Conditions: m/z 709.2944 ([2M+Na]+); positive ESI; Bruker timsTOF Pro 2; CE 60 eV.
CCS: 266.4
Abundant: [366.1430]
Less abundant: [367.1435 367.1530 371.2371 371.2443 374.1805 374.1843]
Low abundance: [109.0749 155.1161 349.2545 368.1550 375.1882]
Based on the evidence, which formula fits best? C18H21N3O4. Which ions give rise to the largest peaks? 366.1430 C18H21N3NaO4+. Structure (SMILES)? O=C(c1ccc2nc(C)c(C)nc2c1)N1CCC(COC)(C(=O)O)C1.
